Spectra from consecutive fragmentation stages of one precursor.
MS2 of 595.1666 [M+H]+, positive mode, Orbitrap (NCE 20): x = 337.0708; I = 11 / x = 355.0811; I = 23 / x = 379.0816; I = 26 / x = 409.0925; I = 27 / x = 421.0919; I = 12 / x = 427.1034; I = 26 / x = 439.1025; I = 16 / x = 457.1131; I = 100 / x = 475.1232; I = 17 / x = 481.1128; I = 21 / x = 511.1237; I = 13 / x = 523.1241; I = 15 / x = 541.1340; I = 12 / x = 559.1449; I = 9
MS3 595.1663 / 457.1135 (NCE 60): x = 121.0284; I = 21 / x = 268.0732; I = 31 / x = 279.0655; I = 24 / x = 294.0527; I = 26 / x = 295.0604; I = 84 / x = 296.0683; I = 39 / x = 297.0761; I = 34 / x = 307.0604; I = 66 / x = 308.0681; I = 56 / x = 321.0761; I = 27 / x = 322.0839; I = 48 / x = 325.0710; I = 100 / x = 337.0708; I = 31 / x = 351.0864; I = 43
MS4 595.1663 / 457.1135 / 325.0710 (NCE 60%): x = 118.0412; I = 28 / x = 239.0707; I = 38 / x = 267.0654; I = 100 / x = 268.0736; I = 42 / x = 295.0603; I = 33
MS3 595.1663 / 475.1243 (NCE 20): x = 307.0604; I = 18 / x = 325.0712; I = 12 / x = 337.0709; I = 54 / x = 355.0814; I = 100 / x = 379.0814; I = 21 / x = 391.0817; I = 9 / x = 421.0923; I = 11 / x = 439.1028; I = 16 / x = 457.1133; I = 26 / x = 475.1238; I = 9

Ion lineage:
C27H31O15+, minus C4H10O5 gives C23H21O10+, minus C5H8O4 gives C18H13O6+
C27H31O15+, minus C4H8O4 gives C23H23O11+
Neutral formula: C27H30O15. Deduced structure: O=c1c(-c2ccc(O)cc2)coc2c(C3OC(CO)C(O)C(O)C3O)c(O)c(C3OC(CO)C(O)C(O)C3O)c(O)c12. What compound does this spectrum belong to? Paniculatin.
